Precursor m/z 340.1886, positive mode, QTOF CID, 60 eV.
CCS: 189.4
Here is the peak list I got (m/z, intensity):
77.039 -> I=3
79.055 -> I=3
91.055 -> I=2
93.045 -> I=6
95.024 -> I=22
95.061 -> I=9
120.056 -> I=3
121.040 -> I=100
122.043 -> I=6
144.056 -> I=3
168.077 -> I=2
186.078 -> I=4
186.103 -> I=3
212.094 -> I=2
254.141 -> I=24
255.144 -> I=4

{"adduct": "[M+H]+", "formula": "C17H21N7O", "groups": "amide, pyrazole", "smiles": "O=C(Nc1cc(C2CCCC2)[nH]n1)c1ccn(CCn2cccn2)n1"}
